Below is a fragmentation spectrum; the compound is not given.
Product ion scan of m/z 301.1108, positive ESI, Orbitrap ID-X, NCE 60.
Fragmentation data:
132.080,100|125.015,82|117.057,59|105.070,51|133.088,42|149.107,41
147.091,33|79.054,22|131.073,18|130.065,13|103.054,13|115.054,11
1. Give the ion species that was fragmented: [M+H]+
2. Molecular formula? C17H17ClN2O
3. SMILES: O=C(Cc1ccc(Cl)cc1)NCc1cncc(C2CC2)c1
4. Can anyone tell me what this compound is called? 2-(4-chlorophenyl)-N-[(5-cyclopropylpyridin-3-yl)methyl]acetamide
